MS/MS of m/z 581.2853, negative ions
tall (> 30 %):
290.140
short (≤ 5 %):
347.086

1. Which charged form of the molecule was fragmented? [2M-H]-
2. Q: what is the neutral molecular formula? C16H21NO4
3. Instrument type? Bruker timsTOF Pro 2
4. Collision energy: 20 eV
5. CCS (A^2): 240.3
